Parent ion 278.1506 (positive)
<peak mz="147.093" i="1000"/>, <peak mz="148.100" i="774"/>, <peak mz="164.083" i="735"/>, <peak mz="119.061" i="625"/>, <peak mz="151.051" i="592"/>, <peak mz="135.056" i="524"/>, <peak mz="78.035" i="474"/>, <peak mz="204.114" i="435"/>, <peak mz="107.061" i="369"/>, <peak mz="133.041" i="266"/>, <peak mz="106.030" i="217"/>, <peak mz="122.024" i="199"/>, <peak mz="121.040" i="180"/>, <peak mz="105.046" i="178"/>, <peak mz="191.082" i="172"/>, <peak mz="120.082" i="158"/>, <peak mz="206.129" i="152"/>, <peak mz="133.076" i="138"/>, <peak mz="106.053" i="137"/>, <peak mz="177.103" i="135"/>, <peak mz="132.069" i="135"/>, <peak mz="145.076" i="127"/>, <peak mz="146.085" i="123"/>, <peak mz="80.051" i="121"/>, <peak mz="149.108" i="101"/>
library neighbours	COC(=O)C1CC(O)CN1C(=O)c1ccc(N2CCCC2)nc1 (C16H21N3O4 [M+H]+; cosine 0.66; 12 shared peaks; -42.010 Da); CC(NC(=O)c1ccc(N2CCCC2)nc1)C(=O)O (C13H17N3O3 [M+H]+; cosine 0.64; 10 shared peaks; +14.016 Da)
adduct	[M+H]+
neutral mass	277.1426
formula	C14H19N3O3
fragments	164.083 C8H10N3O+, 148.100 C9H12N2+, 147.093 C9H11N2+, 135.056 C7H7N2O+, 119.061 C7H7N2+
smiles	CC(C(=O)O)N(C)C(=O)c1ccc(N2CCCC2)nc1
instrument	Bruker timsTOF Pro 2
collision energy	60 eV
ccs	170.4
